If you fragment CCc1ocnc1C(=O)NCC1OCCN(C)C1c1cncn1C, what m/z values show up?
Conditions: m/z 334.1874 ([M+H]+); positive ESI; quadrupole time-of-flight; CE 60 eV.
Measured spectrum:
- BIG PEAKS, > 30 %: 112.0761 [C6H10NO+] 125.0714 [C6H9N2O+]
- MID-SIZE PEAKS, 5–30 %: 82.0652 [C5H8N+] 83.0603 [C4H7N2+] 95.0608 [C5H7N2+] 96.0687 [C5H8N2+] 109.0764 [C6H9N2+] 124.0398 [C6H6NO2+]
CCS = 176.3
